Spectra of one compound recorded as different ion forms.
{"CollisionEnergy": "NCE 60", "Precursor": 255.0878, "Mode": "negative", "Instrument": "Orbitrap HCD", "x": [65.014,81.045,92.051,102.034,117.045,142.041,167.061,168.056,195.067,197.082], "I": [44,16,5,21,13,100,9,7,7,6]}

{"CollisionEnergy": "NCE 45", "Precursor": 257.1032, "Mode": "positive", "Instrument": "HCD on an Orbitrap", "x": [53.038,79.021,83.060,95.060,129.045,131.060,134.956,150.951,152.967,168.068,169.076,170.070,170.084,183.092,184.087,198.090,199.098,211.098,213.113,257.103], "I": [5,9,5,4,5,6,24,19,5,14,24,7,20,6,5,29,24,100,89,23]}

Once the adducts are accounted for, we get 256.0951 from 255.0878 as [M-H]-; 256.0959 from 257.1032 as [M+H]+.
Formula: C13H12N4O2
Fragments: from the [M-H]- precursor, 195.067 C11H7N4-, 117.045 C7H5N2-, 102.034 C7H4N-, 81.045 C4H5N2-, 65.014 C3HN2-
Smiles: Cn1ccc(-c2nc3ccccc3n2CC(=O)O)n1
